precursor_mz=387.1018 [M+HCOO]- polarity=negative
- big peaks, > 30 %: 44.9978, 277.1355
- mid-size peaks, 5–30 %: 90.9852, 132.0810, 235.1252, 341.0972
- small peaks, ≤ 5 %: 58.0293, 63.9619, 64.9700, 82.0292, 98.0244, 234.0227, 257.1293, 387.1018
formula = C15H19FN2O4S
precursor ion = C16H20FN2O6S-
fragments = 341.0972 C15H18FN2O4S-; 277.1355 C15H18FN2O2-; 257.1293 C15H17N2O2-; 235.1252 C13H16FN2O-; 98.0244 C4H4NO2-; 64.9700 HO2S-; 63.9619 O2S-
neutral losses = CH2O2 (formic acid from the adduct) to 341.0972
rdbe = 7
smiles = CC(=O)NCC(=O)N1CCC(c2ccccc2F)S(=O)(=O)CC1
instrument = Orbitrap ID-X
collision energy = merged NCE 15/20/60
